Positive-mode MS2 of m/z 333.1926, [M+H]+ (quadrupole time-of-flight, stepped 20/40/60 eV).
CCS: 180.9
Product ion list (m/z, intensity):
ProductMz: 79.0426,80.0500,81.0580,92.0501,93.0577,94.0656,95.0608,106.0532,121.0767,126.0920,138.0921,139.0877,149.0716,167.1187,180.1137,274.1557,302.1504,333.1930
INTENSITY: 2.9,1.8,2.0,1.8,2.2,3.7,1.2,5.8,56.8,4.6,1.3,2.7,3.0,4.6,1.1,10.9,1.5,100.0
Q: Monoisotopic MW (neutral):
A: 332.1848
Q: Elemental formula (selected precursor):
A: C17H25N4O3+
Q: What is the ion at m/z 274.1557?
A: C15H20N3O2+
Q: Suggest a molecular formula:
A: C17H24N4O3
Q: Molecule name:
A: (3aR,7aR)-2-[4-(dimethylamino)pyridine-2-carbonyl]-N-methyl-octahydropyrano[3,4-c]pyrrole-7a-carboxamide
Q: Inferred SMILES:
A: CNC(=O)C12CCOCC1CN(C(=O)c1cc(N(C)C)ccn1)C2
